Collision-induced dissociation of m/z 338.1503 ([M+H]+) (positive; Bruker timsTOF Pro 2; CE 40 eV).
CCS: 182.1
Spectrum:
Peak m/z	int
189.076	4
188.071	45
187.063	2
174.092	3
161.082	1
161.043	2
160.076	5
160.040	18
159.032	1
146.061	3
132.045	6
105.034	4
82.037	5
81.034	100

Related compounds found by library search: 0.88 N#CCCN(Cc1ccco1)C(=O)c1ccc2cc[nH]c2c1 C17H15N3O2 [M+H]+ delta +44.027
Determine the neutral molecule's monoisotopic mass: 337.1426
Neutral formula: C19H19N3O3
Label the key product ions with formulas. 188.071 C11H10NO2+; 160.076 C10H10NO+; 160.040 C9H6NO2+; 132.045 C8H6NO+; 105.034 C7H5O+; 81.034 C5H5O+
Deduced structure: CCOc1ccc2cc(C(=O)N(CCC#N)Cc3ccco3)[nH]c2c1
